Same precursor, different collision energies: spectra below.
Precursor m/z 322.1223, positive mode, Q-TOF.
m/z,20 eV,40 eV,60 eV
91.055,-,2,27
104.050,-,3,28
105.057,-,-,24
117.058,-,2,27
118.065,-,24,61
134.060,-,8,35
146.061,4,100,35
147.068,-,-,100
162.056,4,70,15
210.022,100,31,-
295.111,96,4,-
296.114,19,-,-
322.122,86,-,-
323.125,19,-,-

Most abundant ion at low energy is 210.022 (C9H8NO3S+); at high energy it is 147.068 (C9H9NO+).
{"adduct": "[M+H]+", "formula": "C15H19N3O3S", "smiles": "CC(C)(C)C(C#N)NS(=O)(=O)c1ccc2c(c1)CCC(=O)N2"}
